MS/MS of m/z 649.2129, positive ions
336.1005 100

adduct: [2M+Na]+
neutral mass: 313.1114
formula: C18H16FNO3
fragments: 336.1005 C18H16FNNaO3+
instrument: Bruker timsTOF Pro 2
collision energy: 40 eV
ccs: 239.8
